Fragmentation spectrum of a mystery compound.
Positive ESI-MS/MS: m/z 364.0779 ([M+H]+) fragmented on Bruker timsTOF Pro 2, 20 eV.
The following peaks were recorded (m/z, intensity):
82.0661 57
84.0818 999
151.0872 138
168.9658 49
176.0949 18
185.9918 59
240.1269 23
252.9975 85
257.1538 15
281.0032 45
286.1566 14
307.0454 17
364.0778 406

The [M+H]+ assignment implies a neutral mass of 364.0779 - 1.0073 = 363.0706 Da.
The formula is C15H18BrN5O (+3.2 ppm, RDBE 9).
Main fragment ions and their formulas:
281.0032 C10H10BrN4O+, loss of C5H9N
185.9918 C7H9BrN+, loss of C8H10N4O
168.9658 C7H6Br+, loss of C8H13N5O
84.0818 C5H10N+, loss of C10H9BrN4O; tetrahydropyridinium (piperidine type)
82.0661 C5H8N+, loss of C10H11BrN4O
In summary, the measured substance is O=C(NCc1ccccc1Br)c1cn(C2CCNCC2)nn1, of composition C15H18BrN5O.
